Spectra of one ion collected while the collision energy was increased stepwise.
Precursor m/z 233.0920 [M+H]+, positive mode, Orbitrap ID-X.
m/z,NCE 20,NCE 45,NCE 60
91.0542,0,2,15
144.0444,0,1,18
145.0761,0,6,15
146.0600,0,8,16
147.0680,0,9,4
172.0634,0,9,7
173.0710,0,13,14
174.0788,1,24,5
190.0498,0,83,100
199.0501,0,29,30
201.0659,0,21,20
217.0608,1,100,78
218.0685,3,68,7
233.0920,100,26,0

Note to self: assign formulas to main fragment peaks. 218.0685 C11H10N2O3+, 217.0608 C11H9N2O3+, 201.0659 C11H9N2O2+, 199.0501 C11H7N2O2+, 174.0788 C10H10N2O+, 173.0710 C10H9N2O+, 145.0761 C9H9N2+, 91.0542 C7H7+
Which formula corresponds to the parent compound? C12H12N2O3
In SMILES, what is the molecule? COc1ccc(C(=O)O)cc1-c1ccnn1C
